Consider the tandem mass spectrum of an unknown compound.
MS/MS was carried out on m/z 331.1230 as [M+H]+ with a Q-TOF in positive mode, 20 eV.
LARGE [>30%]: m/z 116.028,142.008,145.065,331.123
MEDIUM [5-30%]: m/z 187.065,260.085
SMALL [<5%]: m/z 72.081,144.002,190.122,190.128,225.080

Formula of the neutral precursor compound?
C16H18N4O2S
Annotated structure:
CCN(C(=O)Nc1nnc(C)s1)C(C)c1cc2ccccc2o1
